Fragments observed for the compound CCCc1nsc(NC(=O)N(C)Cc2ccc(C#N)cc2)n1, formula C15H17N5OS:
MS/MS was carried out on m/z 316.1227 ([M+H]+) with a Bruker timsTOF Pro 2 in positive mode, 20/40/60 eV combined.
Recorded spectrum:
116.0499=100|170.0388=41|316.1232=39|89.0389=22|147.0925=5|259.1018=4|172.0354=2
